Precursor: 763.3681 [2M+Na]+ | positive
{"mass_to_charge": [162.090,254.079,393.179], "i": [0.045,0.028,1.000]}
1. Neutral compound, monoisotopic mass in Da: 370.1893
2. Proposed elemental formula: C21H26N2O4
3. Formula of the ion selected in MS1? C42H52N4NaO8+
4. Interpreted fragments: 393.179 C21H26N2NaO4+, 162.090 C8H13NNaO+
5. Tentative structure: O=C(O)CCC1CCCCN1C(=O)CCCc1ncc(-c2ccccc2)o1
6. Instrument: Bruker timsTOF Pro 2
7. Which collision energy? 60 eV
8. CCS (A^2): 271.7
